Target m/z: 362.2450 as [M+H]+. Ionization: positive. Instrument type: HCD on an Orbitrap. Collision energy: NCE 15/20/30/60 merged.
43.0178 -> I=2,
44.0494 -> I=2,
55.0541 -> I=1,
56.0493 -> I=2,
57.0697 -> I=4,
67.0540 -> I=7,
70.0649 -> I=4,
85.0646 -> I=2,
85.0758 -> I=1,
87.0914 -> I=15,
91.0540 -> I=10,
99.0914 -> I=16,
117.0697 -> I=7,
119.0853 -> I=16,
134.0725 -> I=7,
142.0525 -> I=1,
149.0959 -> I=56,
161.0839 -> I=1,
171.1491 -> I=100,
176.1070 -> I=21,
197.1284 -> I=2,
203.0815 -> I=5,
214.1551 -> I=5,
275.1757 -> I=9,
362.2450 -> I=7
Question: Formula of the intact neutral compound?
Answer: C20H31N3O3
Question: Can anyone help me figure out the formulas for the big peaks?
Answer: 176.1070 C11H14NO+; 171.1491 C9H19N2O+; 149.0959 C10H13O+; 119.0853 C9H11+; 99.0914 C5H11N2+
Question: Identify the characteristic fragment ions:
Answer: 91.0540 = benzyl/tropylium
Question: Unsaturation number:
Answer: 7
Question: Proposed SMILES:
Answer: COc1ccc(C)cc1C(C)NC(=O)N1CCN(C2CCOCC2)CC1
